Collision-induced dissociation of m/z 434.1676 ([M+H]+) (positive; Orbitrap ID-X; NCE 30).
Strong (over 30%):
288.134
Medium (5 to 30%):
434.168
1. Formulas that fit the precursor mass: C12H29ClFN9OS2 (-1.3 ppm), C12H20F5N9O3 (-1.4 ppm), C22H22F3N3O3 (-2.3 ppm), C14H33Cl2N7S2 (-2.9 ppm), C16H28Cl2F3N5O (-4.6 ppm); 90 CHNOPSFCl formulas within 5 ppm
2. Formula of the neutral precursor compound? C22H22F3N3O3
3. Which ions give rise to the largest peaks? 288.134 C15H18N3O3+
4. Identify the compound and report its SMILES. c1(C2C3=C(CC(C)(C)CC3=O)Nc3c2c(=O)n(C)c(=O)n3C)ccc(C(F)(F)F)cc1
